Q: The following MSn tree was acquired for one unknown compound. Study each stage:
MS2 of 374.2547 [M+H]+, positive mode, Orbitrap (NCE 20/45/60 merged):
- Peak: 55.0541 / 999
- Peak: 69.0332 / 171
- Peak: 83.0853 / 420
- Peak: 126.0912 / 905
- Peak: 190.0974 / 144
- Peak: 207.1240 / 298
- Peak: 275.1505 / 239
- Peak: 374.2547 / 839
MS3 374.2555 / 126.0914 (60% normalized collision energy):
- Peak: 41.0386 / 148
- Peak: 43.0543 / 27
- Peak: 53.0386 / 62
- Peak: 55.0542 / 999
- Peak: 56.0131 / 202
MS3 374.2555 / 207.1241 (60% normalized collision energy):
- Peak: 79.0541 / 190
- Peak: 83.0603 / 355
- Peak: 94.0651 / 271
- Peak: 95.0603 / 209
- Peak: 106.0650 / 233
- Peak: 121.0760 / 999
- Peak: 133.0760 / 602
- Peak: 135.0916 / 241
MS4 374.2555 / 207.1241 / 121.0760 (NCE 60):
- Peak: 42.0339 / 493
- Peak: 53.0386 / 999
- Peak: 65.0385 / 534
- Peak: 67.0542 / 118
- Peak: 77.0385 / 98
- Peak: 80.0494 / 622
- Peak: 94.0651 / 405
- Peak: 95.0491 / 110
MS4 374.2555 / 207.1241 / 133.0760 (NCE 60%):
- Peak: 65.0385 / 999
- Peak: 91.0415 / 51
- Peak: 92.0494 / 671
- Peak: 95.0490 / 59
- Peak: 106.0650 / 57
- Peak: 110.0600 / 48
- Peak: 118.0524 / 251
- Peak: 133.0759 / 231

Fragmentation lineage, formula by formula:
C20H32N5O2+, minus C13H20N4O gives C7H12NO+
C20H32N5O2+, minus C10H17NO gives C10H15N4O+, minus C3H6N2O gives C7H9N2+
C20H32N5O2+, minus C10H17NO gives C10H15N4O+, minus C2H6N2O gives C8H9N2+
FORMULA	C20H31N5O2
SMILES	C1(C)CCN(C(=O)N2CC(CNC(=O)C3CC3)C(c3cncn3C)C2)CC1
